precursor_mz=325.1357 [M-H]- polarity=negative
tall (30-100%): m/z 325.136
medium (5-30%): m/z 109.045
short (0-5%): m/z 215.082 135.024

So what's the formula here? C19H19FN2O2
Key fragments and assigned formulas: 109.045 C7H6F-
Write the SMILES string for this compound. O=C(Cc1ccc(F)cc1)Nc1ccc(N2CCCCC2=O)cc1
Proper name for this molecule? 2-(4-fluorophenyl)-N-[4-(2-oxopiperidin-1-yl)phenyl]acetamide
Instrument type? Orbitrap ID-X
CE: 20% (normalized)
